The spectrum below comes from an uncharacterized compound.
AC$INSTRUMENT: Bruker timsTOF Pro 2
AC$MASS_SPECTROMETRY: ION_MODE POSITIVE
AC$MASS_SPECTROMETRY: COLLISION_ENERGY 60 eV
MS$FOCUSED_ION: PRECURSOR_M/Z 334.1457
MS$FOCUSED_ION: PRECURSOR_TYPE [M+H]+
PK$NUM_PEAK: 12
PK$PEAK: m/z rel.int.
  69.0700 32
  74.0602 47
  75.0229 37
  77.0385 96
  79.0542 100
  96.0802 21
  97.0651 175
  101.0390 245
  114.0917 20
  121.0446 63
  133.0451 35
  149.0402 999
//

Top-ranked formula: C18H20FNO4. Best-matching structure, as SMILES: O=C(Cc1coc2cc(F)ccc12)N1CCOC2(CCCOC2)C1.
